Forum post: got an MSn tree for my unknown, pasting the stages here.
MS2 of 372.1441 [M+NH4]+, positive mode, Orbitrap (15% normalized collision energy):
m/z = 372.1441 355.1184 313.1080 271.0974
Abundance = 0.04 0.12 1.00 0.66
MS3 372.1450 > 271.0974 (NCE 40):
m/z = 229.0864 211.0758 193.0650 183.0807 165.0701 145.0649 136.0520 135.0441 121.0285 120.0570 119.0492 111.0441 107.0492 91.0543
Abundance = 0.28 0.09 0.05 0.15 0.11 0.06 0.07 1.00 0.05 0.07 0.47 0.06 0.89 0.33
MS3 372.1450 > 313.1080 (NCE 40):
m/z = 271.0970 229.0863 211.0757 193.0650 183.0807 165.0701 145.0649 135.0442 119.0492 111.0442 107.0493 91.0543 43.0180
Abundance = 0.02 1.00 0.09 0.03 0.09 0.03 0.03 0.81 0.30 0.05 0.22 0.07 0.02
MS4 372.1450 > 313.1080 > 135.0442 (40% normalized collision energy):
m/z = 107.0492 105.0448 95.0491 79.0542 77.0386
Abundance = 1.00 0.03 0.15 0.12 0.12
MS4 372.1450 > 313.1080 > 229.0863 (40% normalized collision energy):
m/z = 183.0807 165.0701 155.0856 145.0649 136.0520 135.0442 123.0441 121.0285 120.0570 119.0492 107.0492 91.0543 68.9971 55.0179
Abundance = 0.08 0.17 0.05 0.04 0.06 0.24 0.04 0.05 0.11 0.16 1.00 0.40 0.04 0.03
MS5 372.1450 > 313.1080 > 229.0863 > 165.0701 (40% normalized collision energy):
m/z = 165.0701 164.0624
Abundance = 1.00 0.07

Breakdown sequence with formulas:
C20H22NO6+ -(C4H7NO2)-> C16H15O4+
C20H22NO6+ -(C2H5NO)-> C18H17O5+ -(C10H10O3)-> C8H7O2+
{"formula": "C20H18O6", "class": "Phenylpropanoids and polyketides > Stilbenes", "smiles": "CC(=O)Oc1ccc(C=Cc2cc(OC(C)=O)cc(OC(C)=O)c2)cc1", "name": "triacetylresveratrol"}
